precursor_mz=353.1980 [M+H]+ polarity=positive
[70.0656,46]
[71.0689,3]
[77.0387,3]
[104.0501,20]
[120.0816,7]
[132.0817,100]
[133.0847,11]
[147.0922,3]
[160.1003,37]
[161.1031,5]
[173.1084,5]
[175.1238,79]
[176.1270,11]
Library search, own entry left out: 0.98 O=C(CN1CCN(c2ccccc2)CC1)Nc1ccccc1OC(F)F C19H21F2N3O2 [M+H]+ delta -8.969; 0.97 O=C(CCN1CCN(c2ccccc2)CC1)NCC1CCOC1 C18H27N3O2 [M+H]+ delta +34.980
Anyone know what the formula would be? C20H24N4O2
Precursor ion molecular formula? C20H25N4O2+
Can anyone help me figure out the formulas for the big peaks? 175.1238 C11H15N2+; 173.1084 C11H13N2+; 160.1003 C10H12N2+; 132.0817 C9H10N+; 120.0816 C8H10N+; 104.0501 C7H6N+; 70.0656 C4H8N+
Structural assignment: CNC(=O)c1cccc(NC(=O)CN2CCN(c3ccccc3)CC2)c1
MS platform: Bruker timsTOF Pro 2
Which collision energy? 40 eV
Collision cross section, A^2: 189.5
